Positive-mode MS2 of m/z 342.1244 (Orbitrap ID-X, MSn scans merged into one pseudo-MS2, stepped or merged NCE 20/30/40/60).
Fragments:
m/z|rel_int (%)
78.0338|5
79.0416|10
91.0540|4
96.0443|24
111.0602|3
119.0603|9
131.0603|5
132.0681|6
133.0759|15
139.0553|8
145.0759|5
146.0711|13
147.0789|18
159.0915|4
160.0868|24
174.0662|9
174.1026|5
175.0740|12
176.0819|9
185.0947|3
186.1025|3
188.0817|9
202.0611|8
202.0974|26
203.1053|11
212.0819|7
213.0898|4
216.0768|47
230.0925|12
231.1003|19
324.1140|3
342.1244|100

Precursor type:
[M+H]+
Which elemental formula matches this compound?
C18H16FN3O3
Molecular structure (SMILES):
CC(Oc1ccccc1F)C(=O)Nc1c(C)nc2ccccn2c1=O
